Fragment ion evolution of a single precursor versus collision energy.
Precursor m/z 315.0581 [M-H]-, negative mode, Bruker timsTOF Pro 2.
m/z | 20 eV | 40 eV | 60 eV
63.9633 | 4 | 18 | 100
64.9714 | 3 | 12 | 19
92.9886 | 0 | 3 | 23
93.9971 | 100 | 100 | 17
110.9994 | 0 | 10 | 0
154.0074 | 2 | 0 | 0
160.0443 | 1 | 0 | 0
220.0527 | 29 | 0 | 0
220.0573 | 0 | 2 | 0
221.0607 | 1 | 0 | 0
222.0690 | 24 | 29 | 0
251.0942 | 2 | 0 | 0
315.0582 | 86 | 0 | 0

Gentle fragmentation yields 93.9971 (CH4NO2S-) as the main ion, while stronger fragmentation makes 63.9633 (O2S-) the main ion.
1. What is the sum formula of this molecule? C13H17ClN2O3S
2. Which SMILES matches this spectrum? CNS(=O)(=O)CC1CCCN1C(=O)c1cccc(Cl)c1
